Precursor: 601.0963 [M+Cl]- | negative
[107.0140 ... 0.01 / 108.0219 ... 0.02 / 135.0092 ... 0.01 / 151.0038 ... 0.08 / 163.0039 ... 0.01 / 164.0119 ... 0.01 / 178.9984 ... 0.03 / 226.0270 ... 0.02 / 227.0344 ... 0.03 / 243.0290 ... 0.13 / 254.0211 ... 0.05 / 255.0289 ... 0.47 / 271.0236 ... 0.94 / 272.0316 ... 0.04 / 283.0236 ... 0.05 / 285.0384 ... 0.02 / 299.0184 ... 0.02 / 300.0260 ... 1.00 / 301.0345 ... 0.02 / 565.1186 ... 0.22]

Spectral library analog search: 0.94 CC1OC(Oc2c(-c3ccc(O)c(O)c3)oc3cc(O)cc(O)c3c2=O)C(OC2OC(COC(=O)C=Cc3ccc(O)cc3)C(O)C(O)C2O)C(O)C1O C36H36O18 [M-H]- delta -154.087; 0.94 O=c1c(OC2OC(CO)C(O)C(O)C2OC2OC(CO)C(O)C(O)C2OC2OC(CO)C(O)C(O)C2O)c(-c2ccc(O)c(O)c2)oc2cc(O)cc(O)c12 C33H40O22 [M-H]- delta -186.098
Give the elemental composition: C25H26O15
Formula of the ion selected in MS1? C25H26ClO15-
Exercise: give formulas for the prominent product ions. 565.1186 C25H25O15-; 255.0289 C14H7O5-; 151.0038 C7H3O4-
Chemical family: Phenylpropanoids and polyketides > Flavonoids > Flavonoid glycosides
Natural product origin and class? Shikimates and Phenylpropanoids / Flavonoids
Functional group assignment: phenol; alcohol; glycoside; benzene ring
Name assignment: Quercetin 3-xylosyl-(1->2)-alpha-L-arabinofuranoside
Q: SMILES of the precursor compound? C1(O)COC(OC2C(Oc3c(-c4ccc(O)c(O)c4)oc4cc(O)cc(O)c4c3=O)OC(CO)C2O)C(O)C1O
MS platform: Orbitrap ID-X
Which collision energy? merged NCE 15/20/60
